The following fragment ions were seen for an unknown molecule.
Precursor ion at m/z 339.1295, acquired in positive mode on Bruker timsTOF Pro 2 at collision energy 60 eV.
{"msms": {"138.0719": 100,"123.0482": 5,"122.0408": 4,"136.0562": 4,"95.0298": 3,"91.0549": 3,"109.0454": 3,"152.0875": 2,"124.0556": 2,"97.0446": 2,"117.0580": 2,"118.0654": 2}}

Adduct [M+H]+ -> M = 339.1295 - 1.0073 = 338.1222 Da
Accurate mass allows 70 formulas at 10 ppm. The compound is C15H19FN4O2S (+2.8 ppm, 8 rings plus double bonds).
Here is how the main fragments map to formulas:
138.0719 C8H9FN+, loss of C7H11N3O2S
136.0562 C8H7FN+, loss of C7H13N3O2S
122.0408 C7H5FN+, loss of C8H15N3O2S
95.0298 C6H4F+, loss of C9H16N4O2S
The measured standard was 4-(3-fluorophenyl)-2-methyl-1-[(1-methyl-1H-pyrazol-4-yl)sulfonyl]piperazine (C15H19FN4O2S), SMILES CC1CN(c2cccc(F)c2)CCN1S(=O)(=O)c1cnn(C)c1.
